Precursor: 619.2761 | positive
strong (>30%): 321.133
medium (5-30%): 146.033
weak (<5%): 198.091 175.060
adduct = [2M+Na]+
formula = C16H18N4O2
smiles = Cn1ccc(NC(=O)N2CC=C(c3ccc(O)cc3)CC2)n1
instrument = Bruker timsTOF Pro 2
collision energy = 40 eV
ccs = 267.6
